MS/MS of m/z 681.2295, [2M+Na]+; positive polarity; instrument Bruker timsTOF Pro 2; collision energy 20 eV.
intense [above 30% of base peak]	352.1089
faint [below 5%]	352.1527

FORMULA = C17H19N3O2S
FRAGMENTS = 352.1089 C17H19N3NaO2S+
